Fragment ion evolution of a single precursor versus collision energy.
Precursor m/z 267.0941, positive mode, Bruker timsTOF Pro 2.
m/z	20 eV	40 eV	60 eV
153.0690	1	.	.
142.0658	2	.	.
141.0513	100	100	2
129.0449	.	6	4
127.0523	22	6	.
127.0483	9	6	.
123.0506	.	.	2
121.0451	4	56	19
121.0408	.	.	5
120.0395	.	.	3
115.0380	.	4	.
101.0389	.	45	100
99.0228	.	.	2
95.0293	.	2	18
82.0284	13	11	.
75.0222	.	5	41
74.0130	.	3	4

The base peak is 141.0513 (C8H7F2+) when the collision energy is low and 101.0389 (C8H5+) when it is high.
{"adduct": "[M+H]+", "fragments": "141.0513 C8H7F2+, 121.0451 C8H6F+, 101.0389 C8H5+, 95.0293 C6H4F+, 82.0284 C4H4NO+, 75.0222 C6H3+", "formula": "C13H12F2N2O2", "name": "N-[1-(2,4-difluorophenyl)ethyl]-3-methyl-1,2-oxazole-5-carboxamide", "smiles": "Cc1cc(C(=O)NC(C)c2ccc(F)cc2F)on1"}
